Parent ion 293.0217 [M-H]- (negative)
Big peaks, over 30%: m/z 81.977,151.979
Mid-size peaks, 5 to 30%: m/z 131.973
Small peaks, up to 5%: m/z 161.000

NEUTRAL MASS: 294.0286
CANDIDATE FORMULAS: C10H9F3N2O3S (+1.3 ppm), C16H10N2S2 (+1.5 ppm), C7H17Cl2N2O4P (-4.5 ppm), C7H16ClFN2O3S2 (+5.1 ppm), C7H11Cl2F3N4O (+9.4 ppm); 71 CHNOPSFCl formulas within 10 ppm
FORMULA: C10H9F3N2O3S
FRAGMENTS: 151.979 C4HF3NS-, 131.973 C4F2NS-
SMILES: O=C(O)C1CC1C(=O)NCc1nc(C(F)(F)F)cs1
INSTRUMENT: Bruker timsTOF Pro 2
COLLISION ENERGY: 40 eV
CCS: 168.4
